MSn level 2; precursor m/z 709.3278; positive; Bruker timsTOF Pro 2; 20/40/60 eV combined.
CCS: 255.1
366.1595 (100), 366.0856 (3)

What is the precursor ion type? [2M+Na]+
What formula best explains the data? C19H22FN3O2
What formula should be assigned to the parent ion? C38H44F2N6NaO4+
